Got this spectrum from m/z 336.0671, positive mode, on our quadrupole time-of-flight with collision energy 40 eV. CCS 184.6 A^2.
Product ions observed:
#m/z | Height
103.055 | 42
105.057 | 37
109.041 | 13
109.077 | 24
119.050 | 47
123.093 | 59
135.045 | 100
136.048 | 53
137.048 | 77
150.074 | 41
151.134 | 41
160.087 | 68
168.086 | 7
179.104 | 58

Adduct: [M+H]+
Formula: C13H18ClNO5S
Groups: carboxylic acid, methoxy, sulfonamide, benzene ring, aryl chloride
Smiles: COCc1cc(Cl)cc(S(=O)(=O)NC(C(=O)O)C(C)C)c1
